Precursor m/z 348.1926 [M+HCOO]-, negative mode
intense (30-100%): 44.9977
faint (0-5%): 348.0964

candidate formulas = C17H25N3O2 (-0.9 ppm), C10H25N9S (-3.2 ppm), C14H26FN3O3 (-4.7 ppm); 6 CHNOPSFCl formulas within 5 ppm
formula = C17H25N3O2
smiles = COc1ccncc1CNC(=O)NC1CC1C1CCCCC1
instrument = Orbitrap ID-X
collision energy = NCE 20
